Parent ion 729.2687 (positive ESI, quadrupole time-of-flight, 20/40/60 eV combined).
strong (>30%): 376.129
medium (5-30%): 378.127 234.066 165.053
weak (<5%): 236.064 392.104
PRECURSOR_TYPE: [2M+Na]+. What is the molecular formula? C18H24ClNO4. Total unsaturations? 7. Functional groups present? carboxylic acid; amide; benzene ring; piperidine; aryl chloride. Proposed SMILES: CC(C)(CC(=O)O)CC(=O)N1CCC(Oc2ccccc2Cl)CC1.
